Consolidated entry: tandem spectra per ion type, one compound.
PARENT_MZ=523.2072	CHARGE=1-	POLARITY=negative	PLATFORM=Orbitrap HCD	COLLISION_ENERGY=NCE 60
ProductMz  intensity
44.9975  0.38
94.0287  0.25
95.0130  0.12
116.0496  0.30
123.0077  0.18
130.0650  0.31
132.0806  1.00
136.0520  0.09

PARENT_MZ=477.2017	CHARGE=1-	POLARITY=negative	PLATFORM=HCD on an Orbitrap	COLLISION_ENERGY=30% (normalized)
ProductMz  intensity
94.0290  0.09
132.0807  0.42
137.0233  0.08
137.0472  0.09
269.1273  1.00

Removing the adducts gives 478.2090 from 523.2072 as [M+HCOO]-; 478.2090 from 477.2017 as [M-H]-.
Deduce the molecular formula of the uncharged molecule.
C27H30N2O6
What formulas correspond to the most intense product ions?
from the [M+HCOO]- precursor, 132.0806 C9H10N-; 130.0650 C9H8N-; 123.0077 C6H3O3-; 116.0496 C8H6N-; 94.0287 C5H4NO-
Structural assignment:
COc1ccc(CCNC(=O)COc2coc(CN3c4ccccc4CC3C)cc2=O)cc1OC
